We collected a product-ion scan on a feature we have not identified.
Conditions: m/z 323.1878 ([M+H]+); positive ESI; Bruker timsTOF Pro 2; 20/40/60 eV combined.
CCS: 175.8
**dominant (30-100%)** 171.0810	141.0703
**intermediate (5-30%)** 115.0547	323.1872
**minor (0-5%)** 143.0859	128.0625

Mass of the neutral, [M+H]+ basis: 323.1878 - 1.0073 = 322.1805 Da
At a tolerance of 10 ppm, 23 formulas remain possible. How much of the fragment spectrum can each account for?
C16H23FN4O2 +0.1 ppm, 100%
C17H27N2O2P -1.5 ppm, 100%
C19H22N4O +3.6 ppm, 100%
C16H26N4OS -6.9 ppm, 100%
Equal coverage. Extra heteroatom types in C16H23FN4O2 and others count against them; C19H22N4O stands (+3.6 ppm, RDBE 11).
Key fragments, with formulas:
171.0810 C12H11O+, loss of C7H12N4
143.0859 C11H11+, loss of C8H12N4O
141.0703 C11H9+, loss of C8H14N4O
115.0547 C9H7+, loss of C10H16N4O
These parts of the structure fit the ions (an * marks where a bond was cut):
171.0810 *Cc1c(OC)ccc2ccccc12
143.0859 *Cc1c(*)ccc2ccccc12
141.0703 *Cc1c(*)ccc2ccccc12
Identified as COc1ccc2ccccc2c1CN1CCCC(c2nnc[nH]2)C1 (molecular formula C19H22N4O).
